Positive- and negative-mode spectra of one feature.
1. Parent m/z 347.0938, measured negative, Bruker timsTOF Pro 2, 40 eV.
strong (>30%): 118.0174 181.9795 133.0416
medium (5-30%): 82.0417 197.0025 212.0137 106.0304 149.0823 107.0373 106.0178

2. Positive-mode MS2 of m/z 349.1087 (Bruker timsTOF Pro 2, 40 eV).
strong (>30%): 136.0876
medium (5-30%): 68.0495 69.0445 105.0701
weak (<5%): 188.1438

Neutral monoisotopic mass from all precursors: 348.1011 from 347.0938 as [M-H]-, 348.1014 from 349.1087 as [M+H]+.
Formula	C14H16N6O3S
Fragments	from the [M+H]+ precursor, 136.0876 C7H10N3+; 68.0495 C4H6N+
Smiles	Cc1nc2n(n1)CCCC2NS(=O)(=O)c1cnc2onc(C)c2c1
